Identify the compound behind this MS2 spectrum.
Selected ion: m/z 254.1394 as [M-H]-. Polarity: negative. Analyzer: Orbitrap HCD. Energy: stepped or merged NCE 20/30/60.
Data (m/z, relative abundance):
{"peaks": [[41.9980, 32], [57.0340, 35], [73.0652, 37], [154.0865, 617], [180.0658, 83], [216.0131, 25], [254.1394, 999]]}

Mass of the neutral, [M-H]- basis: 254.1394 + 1.0073 = 255.1467 Da
My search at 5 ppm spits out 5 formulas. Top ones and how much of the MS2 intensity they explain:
C11H23F2NOS -0.6 ppm, 23%
C13H21NO4 -1.5 ppm, 97%
C8H22ClN5O2 +1.9 ppm, 19%
C7H22N5O3P +2.5 ppm, 97%
Rather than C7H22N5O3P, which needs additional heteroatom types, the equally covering C13H21NO4 is selected (-1.5 ppm, RDBE 4).
Product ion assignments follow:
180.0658 C9H10NO3-, loss of C4H10O
154.0865 C8H12NO2-, loss of C5H8O2 (Boc group as isobutene + CO2)
73.0652 C4H9O-, loss of C9H11NO3
57.0340 C3H5O-, loss of C10H15NO3
41.9980 CNO-, loss of C12H20O3; cyanate
The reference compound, CC(C)(C)OC(=O)N1CCC2(CC1)CC2C(=O)O, has the formula C13H21NO4.
